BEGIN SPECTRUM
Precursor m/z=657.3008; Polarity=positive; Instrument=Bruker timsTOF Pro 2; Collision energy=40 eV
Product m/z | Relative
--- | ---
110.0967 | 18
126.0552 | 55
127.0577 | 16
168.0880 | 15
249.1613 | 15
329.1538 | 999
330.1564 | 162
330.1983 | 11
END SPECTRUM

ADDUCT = [2M+H]+
FORMULA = C15H24N2O4S
FRAGMENTS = 126.0552 C6H8NO2+
SMILES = O=C1CC(C(=O)N2CCS(=O)(=O)C3(CCCCC3)C2)CCN1
